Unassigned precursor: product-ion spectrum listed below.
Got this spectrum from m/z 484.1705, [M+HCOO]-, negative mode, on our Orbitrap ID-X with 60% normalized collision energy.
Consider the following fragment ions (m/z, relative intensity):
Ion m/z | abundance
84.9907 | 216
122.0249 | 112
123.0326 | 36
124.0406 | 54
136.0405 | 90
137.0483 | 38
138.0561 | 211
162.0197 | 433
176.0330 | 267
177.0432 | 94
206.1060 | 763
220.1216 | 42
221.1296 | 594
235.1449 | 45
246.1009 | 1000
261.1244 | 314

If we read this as [M+HCOO]-, the neutral should be 484.1705 - 44.9982 = 439.1723 Da.
formula_candidates=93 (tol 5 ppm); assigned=C21H24F3N3O4; error=+0.9 ppm; rdbe=10
Observed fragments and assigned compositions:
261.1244 C14H17N2O3-, loss of C8H8F3NO3
246.1009 C13H14N2O3-, loss of C9H11F3NO3
221.1296 C12H17N2O2-, loss of C10H8F3NO4
206.1060 C11H14N2O2-, loss of C11H11F3NO4
176.0330 C7H5F3NO-, loss of C15H20N2O5
162.0197 C8H4NO3-, loss of C14H21F3N2O3
84.9907 CF3O-, loss of C21H25N3O5
Taken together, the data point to COc1cn(CC(=O)Nc2ccc(OC(F)(F)F)cc2)c(CN2CCCCC2)cc1=O (C21H24F3N3O4).
